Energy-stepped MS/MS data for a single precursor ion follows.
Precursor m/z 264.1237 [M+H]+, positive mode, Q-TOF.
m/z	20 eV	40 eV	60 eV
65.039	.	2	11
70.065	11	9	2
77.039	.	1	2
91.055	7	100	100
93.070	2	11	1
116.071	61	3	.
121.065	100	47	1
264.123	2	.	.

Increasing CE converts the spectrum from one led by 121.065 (C8H9O+) to one led by 91.055 (C7H7+).
formula: C14H17NO4
smiles: OC(=O)CN(C(=O)Cc1ccccc1OC)C1CC1
